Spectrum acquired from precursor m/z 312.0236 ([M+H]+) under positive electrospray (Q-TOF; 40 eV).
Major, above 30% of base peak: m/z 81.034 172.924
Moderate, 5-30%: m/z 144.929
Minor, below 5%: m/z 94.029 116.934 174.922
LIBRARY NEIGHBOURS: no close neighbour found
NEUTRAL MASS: 311.0157
FORMULA: C13H14BrNO3
SMILES: CC(C)N(Cc1ccco1)C(=O)c1coc(Br)c1
